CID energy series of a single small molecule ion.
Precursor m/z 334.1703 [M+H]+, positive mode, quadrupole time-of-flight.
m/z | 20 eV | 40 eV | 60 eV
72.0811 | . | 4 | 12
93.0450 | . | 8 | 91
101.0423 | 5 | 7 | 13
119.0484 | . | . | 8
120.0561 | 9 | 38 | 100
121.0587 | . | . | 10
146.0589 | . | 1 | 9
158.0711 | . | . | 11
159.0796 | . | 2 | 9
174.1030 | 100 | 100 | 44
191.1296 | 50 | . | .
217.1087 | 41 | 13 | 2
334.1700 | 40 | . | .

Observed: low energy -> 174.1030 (C10H12N3+) base peak; high energy -> 120.0561 (C6H6N3+) base peak.
Write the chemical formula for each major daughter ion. 217.1087 C11H13N4O+, 191.1296 C10H15N4+, 174.1030 C10H12N3+, 158.0711 C9H8N3+, 120.0561 C6H6N3+, 101.0423 C5H9S+, 93.0450 C5H5N2+, 72.0811 C4H10N+. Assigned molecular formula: C16H23N5OS. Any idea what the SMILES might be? c1cccn2c(C(NC(=O)NC3CCCSC3)C(C)C)nnc12.
